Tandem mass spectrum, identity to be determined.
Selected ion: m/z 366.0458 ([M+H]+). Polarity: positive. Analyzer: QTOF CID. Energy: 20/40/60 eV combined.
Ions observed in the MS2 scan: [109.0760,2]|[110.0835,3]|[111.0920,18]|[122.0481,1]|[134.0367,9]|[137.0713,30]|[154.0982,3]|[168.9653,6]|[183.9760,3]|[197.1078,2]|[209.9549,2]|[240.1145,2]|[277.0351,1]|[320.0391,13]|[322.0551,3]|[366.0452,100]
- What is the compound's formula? C15H16BrN3O3
- Best-matching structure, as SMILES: O=C(O)C(NC(=O)c1c(C)nn(C)c1C)c1ccccc1Br
